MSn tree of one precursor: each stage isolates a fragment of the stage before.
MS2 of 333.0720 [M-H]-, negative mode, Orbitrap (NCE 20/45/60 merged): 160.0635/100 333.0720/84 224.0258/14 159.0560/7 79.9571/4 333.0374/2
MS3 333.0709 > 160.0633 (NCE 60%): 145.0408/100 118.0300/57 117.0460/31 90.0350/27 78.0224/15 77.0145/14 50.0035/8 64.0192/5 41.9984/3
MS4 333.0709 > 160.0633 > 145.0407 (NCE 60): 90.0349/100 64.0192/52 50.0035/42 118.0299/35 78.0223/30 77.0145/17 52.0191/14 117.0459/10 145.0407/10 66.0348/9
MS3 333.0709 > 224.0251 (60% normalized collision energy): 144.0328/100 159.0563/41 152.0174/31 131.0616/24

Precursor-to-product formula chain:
C16H14FN2O3S- -(C7H6FO2S)-> C9H8N2O- -(CH3)-> C8H5N2O-
C16H14FN2O3S- -(C7H6F)-> C9H8N2O3S-
FORMULA	C16H15FN2O3S
SMILES	CN1C(=O)Cc2cc(NS(=O)(=O)Cc3ccc(F)cc3)ccc21
